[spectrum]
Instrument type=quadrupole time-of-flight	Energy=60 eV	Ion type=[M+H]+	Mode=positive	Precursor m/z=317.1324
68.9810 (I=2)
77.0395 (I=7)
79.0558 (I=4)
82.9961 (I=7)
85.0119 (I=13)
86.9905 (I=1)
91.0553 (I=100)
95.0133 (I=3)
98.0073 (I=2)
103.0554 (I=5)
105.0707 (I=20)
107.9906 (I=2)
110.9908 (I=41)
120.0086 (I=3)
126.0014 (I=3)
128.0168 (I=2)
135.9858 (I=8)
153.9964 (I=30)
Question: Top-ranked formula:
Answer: C17H20N2O2S
Question: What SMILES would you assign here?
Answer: CC(C)(CNC(=O)c1cc(C(N)=O)cs1)Cc1ccccc1
